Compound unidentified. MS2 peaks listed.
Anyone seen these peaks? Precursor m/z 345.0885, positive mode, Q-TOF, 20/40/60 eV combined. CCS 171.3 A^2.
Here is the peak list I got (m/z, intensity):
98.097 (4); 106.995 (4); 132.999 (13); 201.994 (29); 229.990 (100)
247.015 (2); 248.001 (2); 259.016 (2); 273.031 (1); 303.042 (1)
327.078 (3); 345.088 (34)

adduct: [M+H]+
formula: C15H15F3N2O2S
smiles: c1(C(=O)N2CCC(O)CC2C)cccc2sc(C(F)(F)F)nc12
name: (2S,4S)-2-methyl-1-[2-(trifluoromethyl)-1,3-benzothiazole-4-carbonyl]piperidin-4-ol
